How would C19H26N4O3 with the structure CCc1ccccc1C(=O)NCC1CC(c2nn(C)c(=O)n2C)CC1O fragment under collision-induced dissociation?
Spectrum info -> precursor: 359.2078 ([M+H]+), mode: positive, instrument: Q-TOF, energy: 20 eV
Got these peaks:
# Abundant (> 30 %)
133.065 [C9H9O+]
# Less abundant (5–30 %)
192.114 [C10H14N3O+],209.140 [C10H17N4O+],341.198 [C19H25N4O2+],359.208 [C19H27N4O3+]
CCS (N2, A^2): 187.9
